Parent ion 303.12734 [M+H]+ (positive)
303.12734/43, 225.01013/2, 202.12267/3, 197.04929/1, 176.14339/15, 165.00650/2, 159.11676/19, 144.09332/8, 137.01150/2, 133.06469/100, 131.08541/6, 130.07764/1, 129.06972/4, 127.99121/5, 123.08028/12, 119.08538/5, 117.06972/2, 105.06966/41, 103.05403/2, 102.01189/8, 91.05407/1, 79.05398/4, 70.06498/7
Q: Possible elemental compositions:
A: C15H18N4OS (-0.2 ppm), C14H22O5S (+4.2 ppm), C12H25ClFO3P (-4.4 ppm); 22 CHNOPSFCl formulas within 5 ppm
Q: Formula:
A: C15H18N4OS
Q: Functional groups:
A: urea; benzene ring; pyrrolidine
Q: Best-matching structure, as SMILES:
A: Cc1ccc(C)c(C2CCCN2C(=O)Nc2cnns2)c1
Q: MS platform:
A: Orbitrap ID-X
Q: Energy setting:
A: stepped or merged NCE 20/30/60
